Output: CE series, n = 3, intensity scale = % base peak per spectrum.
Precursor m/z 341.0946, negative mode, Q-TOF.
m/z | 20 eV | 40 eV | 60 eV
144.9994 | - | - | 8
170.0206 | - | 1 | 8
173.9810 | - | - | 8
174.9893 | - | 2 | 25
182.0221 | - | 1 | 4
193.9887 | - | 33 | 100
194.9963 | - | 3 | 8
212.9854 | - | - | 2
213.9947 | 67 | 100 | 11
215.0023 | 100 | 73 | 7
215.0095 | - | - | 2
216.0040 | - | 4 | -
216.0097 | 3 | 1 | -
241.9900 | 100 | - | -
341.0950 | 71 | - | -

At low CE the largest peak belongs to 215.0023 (C9H4F3NS-); by high CE, 193.9887 (C9H2F2NS-) is largest.
{"adduct": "[M-H]-", "fragments": "241.9900 C10H3F3NOS-; 215.0023 C9H4F3NS-; 213.9947 C9H3F3NS-; 193.9887 C9H2F2NS-; 174.9893 C9H2FNS-", "formula": "C16H17F3N2OS", "smiles": "CC1CCN(C(=O)CSc2ccc(C#N)c(C(F)(F)F)c2)CC1", "name": "4-{[2-(4-methylpiperidin-1-yl)-2-oxoethyl]sulfanyl}-2-(trifluoromethyl)benzonitrile"}
